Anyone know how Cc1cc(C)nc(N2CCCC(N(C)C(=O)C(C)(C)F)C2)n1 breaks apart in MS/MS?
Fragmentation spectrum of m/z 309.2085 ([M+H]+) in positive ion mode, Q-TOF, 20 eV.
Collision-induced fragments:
**Dominant** 190.134 [C11H16N3+] 289.203 [C16H25N4O+] 309.209 [C16H26FN4O+]
**Intermediate** 219.161 [C12H19N4+]
**Minor** 136.087 [C7H10N3+] 188.119 218.153
CCS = 171.1
